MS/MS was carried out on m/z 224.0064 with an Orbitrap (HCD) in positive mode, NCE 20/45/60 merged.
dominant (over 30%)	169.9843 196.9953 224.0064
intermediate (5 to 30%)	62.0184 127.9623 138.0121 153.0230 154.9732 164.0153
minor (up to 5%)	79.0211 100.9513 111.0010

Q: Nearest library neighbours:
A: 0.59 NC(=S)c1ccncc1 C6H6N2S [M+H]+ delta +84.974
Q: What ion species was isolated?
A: [M+H]+
Q: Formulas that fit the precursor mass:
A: C8H11Cl2NS (+0.9 ppm), C5H6ClN3O5 (-2.1 ppm), C7H5N5S2 (+2.2 ppm), C6H7ClFN3OS (+4.0 ppm), C11H4ClF2N (-4.1 ppm); 6 CHNOPSFCl formulas within 5 ppm
Q: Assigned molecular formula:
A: C7H5N5S2
Q: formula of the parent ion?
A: C7H6N5S2+
Q: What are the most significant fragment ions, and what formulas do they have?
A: 196.9953 C6H5N4S2+; 169.9843 C5H4N3S2+; 154.9732 C5H3N2S2+
Q: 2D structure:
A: N#CSc1cc(SC#N)c(N)nc1N
